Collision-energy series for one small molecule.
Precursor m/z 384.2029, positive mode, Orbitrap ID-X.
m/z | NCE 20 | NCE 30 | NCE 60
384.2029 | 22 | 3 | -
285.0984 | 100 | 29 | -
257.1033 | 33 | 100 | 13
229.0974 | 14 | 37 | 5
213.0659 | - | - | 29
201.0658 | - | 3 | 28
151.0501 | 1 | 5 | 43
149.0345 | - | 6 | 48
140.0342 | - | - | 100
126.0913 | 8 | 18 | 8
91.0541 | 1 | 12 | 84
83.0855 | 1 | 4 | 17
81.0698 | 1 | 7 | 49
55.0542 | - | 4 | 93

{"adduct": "[M+H]+", "fragments": "285.0984 C14H13N4O3+; 257.1033 C13H13N4O2+; 126.0913 C7H12NO+; 83.0855 C6H11+; 81.0698 C6H9+; 55.0542 C4H7+", "formula": "C20H25N5O3", "name": "5-{4-[2-cyclopropyl-3-(3-methylpiperidin-1-yl)-3-oxopropyl]-1H-1,2,3-triazol-1-yl}pyridine-3-carboxylic acid", "smiles": "CC1CCCN(C(=O)C(Cc2cn(-c3cncc(C(=O)O)c3)nn2)C2CC2)C1"}
